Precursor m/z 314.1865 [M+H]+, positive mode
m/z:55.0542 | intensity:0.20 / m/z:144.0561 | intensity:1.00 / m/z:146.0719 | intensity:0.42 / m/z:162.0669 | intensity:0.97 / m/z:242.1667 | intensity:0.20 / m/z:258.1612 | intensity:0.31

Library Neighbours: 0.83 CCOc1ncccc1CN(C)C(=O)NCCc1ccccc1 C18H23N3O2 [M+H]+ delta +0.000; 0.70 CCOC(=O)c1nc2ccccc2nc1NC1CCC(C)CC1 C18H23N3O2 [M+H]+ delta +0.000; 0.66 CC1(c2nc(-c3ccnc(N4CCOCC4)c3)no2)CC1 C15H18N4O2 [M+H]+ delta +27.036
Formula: C18H23N3O2
Smiles: CCOC(=O)c1nc(NC2CCCCCC2)c2ccccc2n1
Instrument: Orbitrap ID-X
Collision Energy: 45% (normalized)
